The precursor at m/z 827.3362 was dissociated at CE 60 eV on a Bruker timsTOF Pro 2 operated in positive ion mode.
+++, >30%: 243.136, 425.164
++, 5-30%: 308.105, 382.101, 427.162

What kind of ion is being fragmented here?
[2M+Na]+
What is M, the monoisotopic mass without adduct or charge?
402.1726
State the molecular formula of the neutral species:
C20H26N4O3S
Functional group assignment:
amide; aniline nitrogen; sulfonamide; benzene ring; pyrazole
Best-matching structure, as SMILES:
CCN(C(=O)Cn1nc(C)c(S(=O)(=O)N2CCc3ccccc32)c1C)C1CC1
